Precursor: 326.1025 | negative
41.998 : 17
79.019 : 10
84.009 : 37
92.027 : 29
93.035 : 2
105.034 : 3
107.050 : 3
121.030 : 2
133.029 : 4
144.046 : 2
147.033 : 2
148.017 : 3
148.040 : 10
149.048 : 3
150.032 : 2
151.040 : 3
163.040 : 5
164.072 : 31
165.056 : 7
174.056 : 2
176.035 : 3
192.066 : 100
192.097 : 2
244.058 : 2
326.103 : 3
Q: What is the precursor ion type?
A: [M-H]-
Q: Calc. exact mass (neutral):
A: 327.1107
Q: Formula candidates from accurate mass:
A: C18H17NO5 (-2.7 ppm), C9H19F2N7S2 (-4.2 ppm), C7H18F4N5O3P (+4.4 ppm), C16H16F3NO3 (+4.7 ppm); 27 CHNOPSFCl formulas within 5 ppm
Q: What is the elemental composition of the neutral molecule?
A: C18H17NO5
Q: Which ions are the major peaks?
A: 192.066 C10H10NO3-; 164.072 C9H10NO2-; 84.009 C3H2NO2-
Q: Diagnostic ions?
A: 41.998 = cyanate
Q: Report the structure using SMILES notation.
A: COc1cccc(C(=O)NCC(O)c2ccc(-c3ccco3)o2)c1
Q: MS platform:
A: Orbitrap ID-X, MSn scans merged into one pseudo-MS2
Q: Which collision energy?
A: stepped or merged NCE 20/30/40/60
